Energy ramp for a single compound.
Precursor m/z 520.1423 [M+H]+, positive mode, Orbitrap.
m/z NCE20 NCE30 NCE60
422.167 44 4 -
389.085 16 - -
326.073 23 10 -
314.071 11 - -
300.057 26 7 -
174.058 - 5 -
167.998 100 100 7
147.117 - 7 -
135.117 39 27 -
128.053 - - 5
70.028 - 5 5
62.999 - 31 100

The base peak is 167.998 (C5H8Cl2NO+) when the collision energy is low and 62.999 (CH4OP+) when it is high.
Dominant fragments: 314.071 C15H18Cl2NO2+; 167.998 C5H8Cl2NO+; 135.117 C10H15+; 62.999 CH4OP+. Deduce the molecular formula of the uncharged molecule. C23H32Cl2NO6P. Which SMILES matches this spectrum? CC12CCC3c4ccc(OC(=O)N(CCCl)CCCl)cc4CCC3C1CCC2OP(=O)(O)O. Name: Estramustine phosphate.
